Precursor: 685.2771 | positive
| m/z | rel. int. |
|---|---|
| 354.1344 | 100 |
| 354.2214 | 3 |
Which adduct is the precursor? [2M+Na]+
Composition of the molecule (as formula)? C16H18FN5O2
Instrument: Bruker timsTOF Pro 2
Which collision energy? 20 eV
CCS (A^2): 252.7
